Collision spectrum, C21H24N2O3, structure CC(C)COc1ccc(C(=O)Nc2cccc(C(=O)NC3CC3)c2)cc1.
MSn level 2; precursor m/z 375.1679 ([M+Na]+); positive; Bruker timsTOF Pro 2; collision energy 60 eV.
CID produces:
93.034 18 C6H5O+
121.029 100 C7H5O2+
184.071 6 C10H11NNaO+
Collision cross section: 208.0
